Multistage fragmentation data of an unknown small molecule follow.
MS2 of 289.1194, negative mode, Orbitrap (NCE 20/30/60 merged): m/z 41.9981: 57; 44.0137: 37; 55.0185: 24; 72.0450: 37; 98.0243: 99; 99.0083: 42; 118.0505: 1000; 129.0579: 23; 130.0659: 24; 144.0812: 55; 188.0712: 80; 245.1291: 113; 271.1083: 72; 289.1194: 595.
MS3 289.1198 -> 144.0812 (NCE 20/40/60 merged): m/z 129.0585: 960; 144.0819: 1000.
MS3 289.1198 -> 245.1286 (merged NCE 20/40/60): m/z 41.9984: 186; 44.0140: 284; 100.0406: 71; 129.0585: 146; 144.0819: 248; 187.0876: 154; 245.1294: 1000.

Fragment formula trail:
C15H17N2O4- -(C5H7NO4)-> C10H10N-
C15H17N2O4- -(CO2)-> C14H17N2O2-
ADDUCT: [M-H]-
FORMULA: C15H18N2O4
SMILES: Cc1cc2ccccc2n1CC(=O)NC(CCO)C(=O)O
